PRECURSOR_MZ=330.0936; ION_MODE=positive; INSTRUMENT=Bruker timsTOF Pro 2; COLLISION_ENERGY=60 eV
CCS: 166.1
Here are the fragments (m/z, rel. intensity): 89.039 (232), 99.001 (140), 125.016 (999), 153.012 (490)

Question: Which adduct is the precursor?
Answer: [M+H]+
Question: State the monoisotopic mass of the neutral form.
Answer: 329.0852
Question: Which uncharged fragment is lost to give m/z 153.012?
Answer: C7H15NO2S
Question: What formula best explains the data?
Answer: C15H20ClNO3S
Question: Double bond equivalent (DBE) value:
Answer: 6
Question: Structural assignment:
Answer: C1CC1N(C(=O)c1ccc(C)cc1Cl)C(C)CS(C)(=O)=O
